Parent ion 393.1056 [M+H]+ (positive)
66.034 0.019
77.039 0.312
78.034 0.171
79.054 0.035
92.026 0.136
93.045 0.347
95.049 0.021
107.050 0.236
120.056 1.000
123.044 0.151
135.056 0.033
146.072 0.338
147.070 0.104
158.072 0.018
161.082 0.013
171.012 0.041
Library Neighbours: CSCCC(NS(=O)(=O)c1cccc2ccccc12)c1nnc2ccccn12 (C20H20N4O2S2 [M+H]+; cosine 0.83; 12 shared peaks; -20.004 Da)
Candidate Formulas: C17H20N4O3S2 (+1.6 ppm), C11H21N8O2PS2 (+4.3 ppm), C9H19ClF2N8O3S (+6.6 ppm), C14H16N8O4S (-8.2 ppm); 186 CHNOPSFCl formulas within 10 ppm
Formula: C17H20N4O3S2
Groups: methoxy; sulfonamide; thioether; benzene ring; pyridine
Smiles: COc1ccc(S(=O)(=O)NC(CCSC)c2nnc3ccccn23)cc1
Instrument: Bruker timsTOF Pro 2
Collision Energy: 60 eV
Ccs: 190.2
